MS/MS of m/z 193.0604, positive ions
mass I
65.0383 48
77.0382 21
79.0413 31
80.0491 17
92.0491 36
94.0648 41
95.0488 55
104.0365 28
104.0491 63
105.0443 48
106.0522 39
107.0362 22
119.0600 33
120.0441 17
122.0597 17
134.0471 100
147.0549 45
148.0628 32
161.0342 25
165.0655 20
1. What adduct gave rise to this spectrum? [M+H]+
2. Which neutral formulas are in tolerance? C7H10F2N2S (-0.8 ppm), C9H8N2O3 (-1.9 ppm)
3. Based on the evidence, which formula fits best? C9H8N2O3
4. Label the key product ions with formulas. 147.0549 C8H7N2O+, 134.0471 C7H6N2O+, 119.0600 C7H7N2+, 106.0522 C6H6N2+, 105.0443 C6H5N2+
5. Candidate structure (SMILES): Cn1ncc2cc(C(=O)O)cc(O)c21
6. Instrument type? Orbitrap ID-X
7. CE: NCE 60
